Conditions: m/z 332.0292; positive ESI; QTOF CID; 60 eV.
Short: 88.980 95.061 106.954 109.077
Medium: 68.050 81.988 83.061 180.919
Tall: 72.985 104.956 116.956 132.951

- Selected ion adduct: [M+H]+
- Formula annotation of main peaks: 116.956 C4H2ClS+; 83.061 C4H7N2+; 81.988 C4H2S+
- Suggest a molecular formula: C12H14ClN3O2S2
- Count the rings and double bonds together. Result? 7
- Functional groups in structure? sulfonamide, pyrrolidine, thiophene, pyrazole, aryl chloride
- Top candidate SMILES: Cc1cnn(C2CCN(S(=O)(=O)c3sccc3Cl)C2)c1
